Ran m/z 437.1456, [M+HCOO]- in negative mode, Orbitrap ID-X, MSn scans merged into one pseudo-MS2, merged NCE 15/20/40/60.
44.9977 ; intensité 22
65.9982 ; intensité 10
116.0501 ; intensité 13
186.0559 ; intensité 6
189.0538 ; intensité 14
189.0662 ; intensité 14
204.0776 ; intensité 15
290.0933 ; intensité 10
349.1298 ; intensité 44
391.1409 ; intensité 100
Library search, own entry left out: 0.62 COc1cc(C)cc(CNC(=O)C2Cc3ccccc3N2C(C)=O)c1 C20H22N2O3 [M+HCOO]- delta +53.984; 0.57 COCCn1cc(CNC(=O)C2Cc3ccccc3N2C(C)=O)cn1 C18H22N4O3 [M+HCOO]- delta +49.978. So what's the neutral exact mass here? 392.1485. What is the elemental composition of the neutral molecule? C21H20N4O4. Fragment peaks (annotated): 391.1409 C21H19N4O4-, 349.1298 C19H17N4O3-, 290.0933 C17H12N3O2-, 204.0776 C10H10N3O2-, 189.0538 C9H7N3O2-, 116.0501 C8H6N-, 65.9982 C3NO-. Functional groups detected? amide, methoxy, benzene ring. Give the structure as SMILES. COc1ccccc1NC(=O)Cc1noc(C2Cc3ccccc3N2C(C)=O)n1.
